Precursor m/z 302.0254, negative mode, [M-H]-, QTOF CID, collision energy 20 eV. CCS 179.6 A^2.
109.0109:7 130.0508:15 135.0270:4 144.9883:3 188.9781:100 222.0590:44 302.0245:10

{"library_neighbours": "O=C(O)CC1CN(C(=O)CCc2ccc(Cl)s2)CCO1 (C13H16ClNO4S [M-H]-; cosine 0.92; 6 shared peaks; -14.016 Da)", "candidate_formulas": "C12H14ClNO4S (-1.7 ppm), C9H9N3O9 (-4.0 ppm), C16H3F2N5 (-9.8 ppm); 61 CHNOPSFCl formulas within 10 ppm", "formula": "C12H14ClNO4S", "rdbe": "6", "smiles": "O1CCN(C(=O)CCc2ccc(Cl)s2)C(C(=O)O)C1"}
